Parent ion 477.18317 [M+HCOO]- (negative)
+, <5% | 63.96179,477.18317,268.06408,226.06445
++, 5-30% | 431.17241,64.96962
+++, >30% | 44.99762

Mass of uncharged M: 432.1831. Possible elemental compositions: C11H26F6N8OS (-1.1 ppm), C21H26ClFN6O (+2.1 ppm), C21H28N4O4S (+4.3 ppm); 84 CHNOPSFCl formulas within 5 ppm. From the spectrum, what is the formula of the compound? C21H28N4O4S. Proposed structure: N1(S(=O)(=O)CCCNC(=O)Cc2ccc(OC)cc2)CCN(c2ccccn2)CC1. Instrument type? Orbitrap ID-X. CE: NCE 15/20/60 merged.
